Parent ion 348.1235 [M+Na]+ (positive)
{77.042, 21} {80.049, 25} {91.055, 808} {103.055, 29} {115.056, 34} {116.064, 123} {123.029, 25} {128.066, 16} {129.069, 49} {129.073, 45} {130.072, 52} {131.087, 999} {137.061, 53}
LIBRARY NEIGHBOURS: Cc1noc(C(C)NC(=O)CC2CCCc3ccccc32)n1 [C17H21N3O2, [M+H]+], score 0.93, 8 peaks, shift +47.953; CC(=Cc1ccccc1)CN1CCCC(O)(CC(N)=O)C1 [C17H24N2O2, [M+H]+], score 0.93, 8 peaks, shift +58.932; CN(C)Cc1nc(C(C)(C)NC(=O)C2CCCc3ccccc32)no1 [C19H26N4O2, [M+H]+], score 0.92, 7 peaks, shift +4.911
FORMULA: C16H23NO4S
DIAGNOSTIC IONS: 91.055 = benzyl/tropylium
SMILES: COC(=O)C(C)(C)CS(=O)(=O)NC1CCCc2ccccc21
NAME: methyl 2,2-dimethyl-3-[(1,2,3,4-tetrahydronaphthalen-1-yl)sulfamoyl]propanoate
INSTRUMENT: Bruker timsTOF Pro 2
COLLISION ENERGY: 60 eV
CCS: 177.6
